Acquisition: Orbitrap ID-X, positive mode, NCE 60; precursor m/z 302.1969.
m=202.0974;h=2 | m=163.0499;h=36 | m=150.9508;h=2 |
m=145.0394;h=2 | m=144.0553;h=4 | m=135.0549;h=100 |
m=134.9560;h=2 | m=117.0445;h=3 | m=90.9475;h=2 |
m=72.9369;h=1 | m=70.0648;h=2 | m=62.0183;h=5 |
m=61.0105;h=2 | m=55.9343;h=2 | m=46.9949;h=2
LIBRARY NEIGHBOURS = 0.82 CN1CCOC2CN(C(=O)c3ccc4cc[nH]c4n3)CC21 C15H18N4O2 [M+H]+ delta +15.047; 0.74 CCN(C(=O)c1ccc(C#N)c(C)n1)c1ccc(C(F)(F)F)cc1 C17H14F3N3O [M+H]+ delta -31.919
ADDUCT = [M+H]+
CANDIDATE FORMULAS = C16H23N5O (-2.1 ppm), C11H23F4N5 (+2.2 ppm), C8H25ClFN9 (-3.1 ppm); 5 CHNOPSFCl formulas within 5 ppm
FORMULA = C16H23N5O
FRAGMENTS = 144.0553 C8H6N3+; 117.0445 C7H5N2+
GROUPS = amide; tertiary amine; pyridine; piperazine
SMILES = CC(CNC(=O)c1ccc2cc[nH]c2n1)N1CCN(C)CC1
